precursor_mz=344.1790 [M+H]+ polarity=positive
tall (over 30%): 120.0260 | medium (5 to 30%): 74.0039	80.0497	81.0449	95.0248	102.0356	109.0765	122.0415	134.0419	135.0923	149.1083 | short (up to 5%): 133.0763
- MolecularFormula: C16H23F2N3O3
- Peak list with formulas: 120.0260 C4H4F2NO+, 109.0765 C6H9N2+, 81.0449 C4H5N2+
- Predicted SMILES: CCn1cc(C2OCCCC2C(=O)N2CCOCC(F)(F)C2)cn1
- Identify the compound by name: rac-4-[(2R,3R)-2-(1-ethyl-1H-pyrazol-4-yl)oxane-3-carbonyl]-6,6-difluoro-1,4-oxazepane
- Instrument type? Bruker timsTOF Pro 2
- Energy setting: 60 eV
- Collision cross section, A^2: 172.0
